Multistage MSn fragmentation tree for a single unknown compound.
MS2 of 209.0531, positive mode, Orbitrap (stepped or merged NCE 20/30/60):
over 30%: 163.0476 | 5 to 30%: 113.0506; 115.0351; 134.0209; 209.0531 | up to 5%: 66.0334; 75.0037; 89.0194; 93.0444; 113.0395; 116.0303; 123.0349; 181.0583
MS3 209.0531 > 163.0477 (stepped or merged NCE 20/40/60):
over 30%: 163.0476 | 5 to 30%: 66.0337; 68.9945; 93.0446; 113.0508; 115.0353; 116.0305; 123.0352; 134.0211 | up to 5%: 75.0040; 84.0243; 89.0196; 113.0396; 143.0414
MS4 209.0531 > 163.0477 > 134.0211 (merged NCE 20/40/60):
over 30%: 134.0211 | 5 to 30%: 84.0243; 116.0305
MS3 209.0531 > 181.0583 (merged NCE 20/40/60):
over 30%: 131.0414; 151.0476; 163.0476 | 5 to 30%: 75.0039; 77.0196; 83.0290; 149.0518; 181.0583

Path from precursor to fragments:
C7H8F3N2O2+ -(CH2O2)-> C6H6F3N2+ -(CH3N)-> C5H3F3N+
C7H8F3N2O2+ -(CO)-> C6H8F3N2O+
ADDUCT	[M+H]+
FORMULA	C7H7F3N2O2
SMILES	Cc1cc(C(F)(F)F)nn1CC(=O)O
